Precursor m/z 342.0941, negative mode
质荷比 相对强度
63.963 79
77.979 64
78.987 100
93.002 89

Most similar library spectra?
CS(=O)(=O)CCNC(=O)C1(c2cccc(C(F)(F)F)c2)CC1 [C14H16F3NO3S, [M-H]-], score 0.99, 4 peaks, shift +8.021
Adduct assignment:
[M-H]-
Chemical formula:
C16H22ClNO3S
How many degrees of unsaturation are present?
6
Annotated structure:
CS(=O)(=O)CCNC(=O)C1(c2cccc(Cl)c2)CCCCC1
Name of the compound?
1-(3-chlorophenyl)-N-(2-methanesulfonylethyl)cyclohexane-1-carboxamide
Instrument:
Bruker timsTOF Pro 2
CE:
60 eV
CCS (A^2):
178.7
